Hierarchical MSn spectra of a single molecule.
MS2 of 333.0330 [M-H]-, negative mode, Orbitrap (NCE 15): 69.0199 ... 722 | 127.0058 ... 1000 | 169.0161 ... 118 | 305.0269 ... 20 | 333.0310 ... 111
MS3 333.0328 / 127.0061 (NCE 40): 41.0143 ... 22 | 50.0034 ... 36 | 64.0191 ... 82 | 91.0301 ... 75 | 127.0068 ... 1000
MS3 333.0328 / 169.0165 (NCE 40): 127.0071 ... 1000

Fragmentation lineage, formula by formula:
C13H10ClN6OS-, minus C8H6N4OS gives C5H4ClN2-
C13H10ClN6OS-, minus C6H4N4S gives C7H6ClN2O-
FORMULA: C13H11ClN6OS
SMILES: O=C(CC(c1ccsc1)n1cnnn1)Nc1ccc(Cl)cn1
